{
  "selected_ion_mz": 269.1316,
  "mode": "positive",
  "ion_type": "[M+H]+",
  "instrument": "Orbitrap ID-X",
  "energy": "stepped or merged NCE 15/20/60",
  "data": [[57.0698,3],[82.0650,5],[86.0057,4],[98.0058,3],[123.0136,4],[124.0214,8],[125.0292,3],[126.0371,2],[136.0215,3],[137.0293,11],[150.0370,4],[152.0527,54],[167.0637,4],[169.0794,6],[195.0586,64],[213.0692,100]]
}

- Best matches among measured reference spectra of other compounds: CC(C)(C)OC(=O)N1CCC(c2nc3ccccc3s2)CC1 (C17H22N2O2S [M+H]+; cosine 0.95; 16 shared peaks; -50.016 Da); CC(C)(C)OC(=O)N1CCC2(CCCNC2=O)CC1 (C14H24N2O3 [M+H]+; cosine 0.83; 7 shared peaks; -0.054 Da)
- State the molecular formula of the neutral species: C13H20N2O2S
- Top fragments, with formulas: 213.0692 C9H13N2O2S+; 195.0586 C9H11N2OS+; 152.0527 C8H10NS+; 137.0293 C7H7NS+; 124.0214 C6H6NS+
- Ring/double-bond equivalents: 5
- 2D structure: CC(C)(C)OC(=O)N1CCC(c2nccs2)CC1
